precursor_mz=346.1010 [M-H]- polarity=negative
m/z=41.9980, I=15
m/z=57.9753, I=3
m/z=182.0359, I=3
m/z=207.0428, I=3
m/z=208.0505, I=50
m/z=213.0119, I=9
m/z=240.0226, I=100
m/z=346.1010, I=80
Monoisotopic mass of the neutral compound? 347.1092
Identify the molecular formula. C20H17N3OS
List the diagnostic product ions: 41.9980 = cyanate
Please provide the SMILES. Cc1ccc(C(=O)Nc2cccc(-c3cn4ccsc4n3)c2)cc1C
MS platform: Orbitrap ID-X
Energy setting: NCE 45%
